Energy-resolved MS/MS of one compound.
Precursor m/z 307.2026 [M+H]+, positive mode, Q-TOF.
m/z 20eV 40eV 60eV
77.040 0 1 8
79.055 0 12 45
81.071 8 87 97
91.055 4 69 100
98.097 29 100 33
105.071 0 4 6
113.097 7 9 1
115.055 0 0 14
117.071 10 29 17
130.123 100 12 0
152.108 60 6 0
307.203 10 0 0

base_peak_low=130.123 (C7H16NO+); base_peak_high=91.055 (C7H7+)
FRAGMENTS	152.108 C9H14NO+; 130.123 C7H16NO+; 117.071 C9H9+; 115.055 C9H7+; 98.097 C6H12N+; 91.055 C7H7+; 81.071 C6H9+; 79.055 C6H7+
FORMULA	C17H26N2O3
SMILES	COC1CCCCC1NC(=O)NC(CO)Cc1ccccc1
